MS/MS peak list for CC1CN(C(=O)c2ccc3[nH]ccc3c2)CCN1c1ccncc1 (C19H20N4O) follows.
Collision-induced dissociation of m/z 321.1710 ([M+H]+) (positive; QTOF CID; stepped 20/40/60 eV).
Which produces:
abundant (>30%): m/z 144.045 [C9H6NO+],321.173 [C19H21N4O+]
less abundant (5-30%): m/z 116.050 [C8H6N+],227.119 [C14H15N2O+]
low abundance (<5%): m/z 89.040,121.077 [C7H9N2+],178.135 [C10H16N3+]
Collision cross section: 181.7
